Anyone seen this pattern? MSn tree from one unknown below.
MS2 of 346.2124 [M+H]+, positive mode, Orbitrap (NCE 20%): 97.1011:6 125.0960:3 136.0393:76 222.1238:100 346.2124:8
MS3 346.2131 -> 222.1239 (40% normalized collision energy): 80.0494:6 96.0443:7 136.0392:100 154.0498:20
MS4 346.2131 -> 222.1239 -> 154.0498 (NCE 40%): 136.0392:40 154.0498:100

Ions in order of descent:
C19H28N3O3+ -(C8H12O)-> C11H16N3O2+
Molecular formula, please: C19H27N3O3. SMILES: COc1ncccc1C(=O)N1CCN(C(=O)CC2CCCCC2)CC1.
